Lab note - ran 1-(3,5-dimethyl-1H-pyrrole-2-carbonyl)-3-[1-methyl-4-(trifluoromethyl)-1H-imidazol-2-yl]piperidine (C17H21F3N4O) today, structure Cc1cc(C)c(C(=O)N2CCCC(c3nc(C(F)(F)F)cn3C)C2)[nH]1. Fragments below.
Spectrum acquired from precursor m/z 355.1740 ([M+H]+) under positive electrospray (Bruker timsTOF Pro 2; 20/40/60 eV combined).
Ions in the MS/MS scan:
mz_array = np.array([122.0605, 163.0485, 164.0560, 177.0643, 185.0892, 205.0958, 234.1229, 355.1752])
intensity_array = np.array([65, 72, 37, 25, 32, 435, 1000, 43])
label = ["C7H8NO+", "C6H6F3N2+", "C6H7F3N2+", "C7H8F3N2+", "", "C9H12F3N2+", "C10H15F3N3+", "C17H22F3N4O+"]
